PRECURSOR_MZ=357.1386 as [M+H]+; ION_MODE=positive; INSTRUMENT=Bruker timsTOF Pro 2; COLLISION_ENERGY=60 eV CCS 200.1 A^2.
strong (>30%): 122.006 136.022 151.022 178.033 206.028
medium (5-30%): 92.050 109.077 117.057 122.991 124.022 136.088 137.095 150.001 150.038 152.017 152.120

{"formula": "C18H20N4O2S", "smiles": "CC(C)(C)c1ncc(NC(=O)c2ccc3c(c2)NC(=O)CCS3)cn1"}
